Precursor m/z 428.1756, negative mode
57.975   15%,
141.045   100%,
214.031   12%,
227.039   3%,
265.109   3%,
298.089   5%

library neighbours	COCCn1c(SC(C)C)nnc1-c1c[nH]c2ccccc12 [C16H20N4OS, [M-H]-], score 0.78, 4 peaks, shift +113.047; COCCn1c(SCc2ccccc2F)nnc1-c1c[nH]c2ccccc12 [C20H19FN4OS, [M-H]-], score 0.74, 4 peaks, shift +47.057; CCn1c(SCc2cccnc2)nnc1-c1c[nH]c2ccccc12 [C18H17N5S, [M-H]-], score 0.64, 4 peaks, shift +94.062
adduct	[M-H]-
formula	C21H27N5O3S
precursor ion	C21H26N5O3S-
fragments	227.039 C11H7N4S-; 57.975 CNS-
smiles	C1COC(Cn2c(SCC(=O)NCCCOC)nnc2-c2c[nH]c3ccccc23)C1
instrument	Orbitrap ID-X
collision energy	60% (normalized)
